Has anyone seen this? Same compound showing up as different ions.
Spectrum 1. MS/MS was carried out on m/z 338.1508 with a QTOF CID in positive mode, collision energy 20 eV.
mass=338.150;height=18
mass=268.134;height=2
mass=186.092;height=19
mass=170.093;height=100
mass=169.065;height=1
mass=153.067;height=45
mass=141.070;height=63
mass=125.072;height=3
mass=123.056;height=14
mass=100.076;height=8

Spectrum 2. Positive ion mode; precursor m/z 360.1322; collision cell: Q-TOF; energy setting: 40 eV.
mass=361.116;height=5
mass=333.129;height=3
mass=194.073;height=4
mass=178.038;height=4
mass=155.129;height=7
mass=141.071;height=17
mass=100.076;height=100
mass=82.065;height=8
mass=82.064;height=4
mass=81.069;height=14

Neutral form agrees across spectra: 337.1435 from 338.1508 as [M+H]+; 337.1430 from 360.1322 as [M+Na]+.
1. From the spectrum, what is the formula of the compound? C19H19N3O3
2. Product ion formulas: from the [M+Na]+ precursor, 141.071 C11H9+, 100.076 C5H10NO+, 82.065 C5H8N+
3. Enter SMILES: O=C(Cc1ccc2ccccc2c1)NC1(c2ncon2)CCOCC1
